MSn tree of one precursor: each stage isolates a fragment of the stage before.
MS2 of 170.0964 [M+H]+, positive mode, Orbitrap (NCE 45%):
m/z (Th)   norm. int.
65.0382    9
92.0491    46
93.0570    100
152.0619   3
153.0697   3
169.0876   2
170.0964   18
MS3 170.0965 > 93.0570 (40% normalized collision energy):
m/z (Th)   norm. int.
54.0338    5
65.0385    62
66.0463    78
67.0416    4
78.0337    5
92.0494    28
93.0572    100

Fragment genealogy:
C12H12N+ -(C6H5)-> C6H7N+
FORMULA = C12H11N
NAME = Diphenylamine
SMILES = c1ccccc1Nc1ccccc1
